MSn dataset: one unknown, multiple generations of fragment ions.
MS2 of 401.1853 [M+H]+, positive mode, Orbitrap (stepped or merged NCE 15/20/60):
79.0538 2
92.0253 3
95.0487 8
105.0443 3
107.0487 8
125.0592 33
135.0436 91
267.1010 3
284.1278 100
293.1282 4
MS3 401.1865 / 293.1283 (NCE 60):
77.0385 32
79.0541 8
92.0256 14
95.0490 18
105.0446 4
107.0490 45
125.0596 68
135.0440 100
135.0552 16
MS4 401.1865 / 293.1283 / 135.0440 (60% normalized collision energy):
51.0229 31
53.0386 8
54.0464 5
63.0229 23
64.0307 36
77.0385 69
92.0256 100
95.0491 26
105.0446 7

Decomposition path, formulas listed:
C25H25N2O3+, minus C7H8O gives C18H17N2O2+, minus C10H10N2 gives C8H7O2+
- What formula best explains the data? C25H24N2O3
- What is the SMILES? COc1ccc(C(CNC(=O)c2cccc(OC)c2)c2c[nH]c3ccccc23)cc1
